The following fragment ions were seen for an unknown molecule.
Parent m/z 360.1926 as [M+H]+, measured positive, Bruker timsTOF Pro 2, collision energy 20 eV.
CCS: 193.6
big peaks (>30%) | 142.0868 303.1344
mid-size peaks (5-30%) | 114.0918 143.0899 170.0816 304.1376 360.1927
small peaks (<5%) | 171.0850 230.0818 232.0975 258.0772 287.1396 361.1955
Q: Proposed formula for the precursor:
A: C19H26N3O4+
Q: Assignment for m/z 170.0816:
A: C8H12NO3+
Q: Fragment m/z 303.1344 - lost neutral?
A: C3H7N
Q: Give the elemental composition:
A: C19H25N3O4
Q: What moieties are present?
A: amide; benzene ring
Q: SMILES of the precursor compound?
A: Cc1ccc(C(=O)NC2CC2)cc1NC(=O)C1CCC(C(=O)N(C)C)O1
Q: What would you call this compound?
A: rac-(2R,5S)-N5-[5-(cyclopropylcarbamoyl)-2-methylphenyl]-N2,N2-dimethyloxolane-2,5-dicarboxamide
